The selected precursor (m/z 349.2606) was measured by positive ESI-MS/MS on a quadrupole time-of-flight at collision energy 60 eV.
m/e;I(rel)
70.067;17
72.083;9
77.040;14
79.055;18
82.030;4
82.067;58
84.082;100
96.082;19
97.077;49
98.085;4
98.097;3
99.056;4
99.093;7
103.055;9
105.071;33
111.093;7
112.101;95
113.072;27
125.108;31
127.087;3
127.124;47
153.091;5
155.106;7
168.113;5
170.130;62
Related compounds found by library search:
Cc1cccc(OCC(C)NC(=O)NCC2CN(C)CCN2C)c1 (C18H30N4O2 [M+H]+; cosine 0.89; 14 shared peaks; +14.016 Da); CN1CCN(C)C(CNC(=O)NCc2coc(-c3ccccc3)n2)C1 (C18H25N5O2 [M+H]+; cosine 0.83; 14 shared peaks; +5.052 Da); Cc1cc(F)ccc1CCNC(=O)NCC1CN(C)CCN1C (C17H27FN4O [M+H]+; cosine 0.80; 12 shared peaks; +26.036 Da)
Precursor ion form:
[M+H]+
Formula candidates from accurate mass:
C19H32N4O2 (+2.3 ppm), C19H40OS2 (+3.6 ppm), C14H30F2N8 (-8.1 ppm), C24H32N2 (-9.3 ppm), C17H31F3N4 (+9.3 ppm); 13 CHNOPSFCl formulas within 10 ppm
Which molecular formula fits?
C19H32N4O2
What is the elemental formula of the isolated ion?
C19H33N4O2+
Which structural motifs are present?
tertiary amine; urea; benzene ring; piperazine
Give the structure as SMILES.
c1(COC(C)C)cccc(CNC(=O)NCC2CN(C)CCN2C)c1
Assigned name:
1-[(1,4-dimethylpiperazin-2-yl)methyl]-3-({3-[(propan-2-yloxy)methyl]phenyl}methyl)urea
